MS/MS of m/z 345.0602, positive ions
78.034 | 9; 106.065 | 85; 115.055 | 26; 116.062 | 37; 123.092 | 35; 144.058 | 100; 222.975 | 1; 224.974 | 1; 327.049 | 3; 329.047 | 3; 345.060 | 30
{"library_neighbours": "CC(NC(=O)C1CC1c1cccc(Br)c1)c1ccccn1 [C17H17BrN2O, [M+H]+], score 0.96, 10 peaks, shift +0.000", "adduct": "[M+H]+", "formula": "C17H17BrN2O", "fragments": "144.058 C10H8O+; 123.092 C7H11N2+; 116.062 C9H8+; 115.055 C9H7+; 106.065 C7H8N+; 78.034 C5H4N+", "groups": "amide, benzene ring, pyridine, aryl bromide", "smiles": "CC(NC(=O)C1CC1c1ccc(Br)cc1)c1ccccn1", "name": "2-(4-bromophenyl)-N-[1-(pyridin-2-yl)ethyl]cyclopropane-1-carboxamide", "instrument": "Bruker timsTOF Pro 2", "collision_energy": "20/40/60 eV combined", "ccs": "180.6"}
